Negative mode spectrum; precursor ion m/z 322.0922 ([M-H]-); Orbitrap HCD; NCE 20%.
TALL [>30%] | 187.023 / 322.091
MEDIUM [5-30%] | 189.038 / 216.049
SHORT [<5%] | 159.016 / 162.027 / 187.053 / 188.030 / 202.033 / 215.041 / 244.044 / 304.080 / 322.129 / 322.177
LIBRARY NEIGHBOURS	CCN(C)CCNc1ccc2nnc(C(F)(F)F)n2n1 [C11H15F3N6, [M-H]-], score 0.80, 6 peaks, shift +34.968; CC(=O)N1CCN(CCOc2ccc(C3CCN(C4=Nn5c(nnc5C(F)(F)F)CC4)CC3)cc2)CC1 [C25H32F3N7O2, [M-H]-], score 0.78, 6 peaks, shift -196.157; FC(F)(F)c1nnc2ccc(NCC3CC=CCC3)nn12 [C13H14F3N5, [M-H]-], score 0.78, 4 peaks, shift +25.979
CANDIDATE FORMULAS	C9H18N5O6P (0.0 ppm), C14H12F3N5O (+0.3 ppm), C7H20F2N5O3PS (+0.7 ppm), C16H18FNO3S (+1.0 ppm); 26 CHNOPSFCl formulas within 5 ppm
FORMULA	C14H12F3N5O
RDBE	10
SMILES	OC(CNc1ccc2nnc(C(F)(F)F)n2n1)c1ccccc1
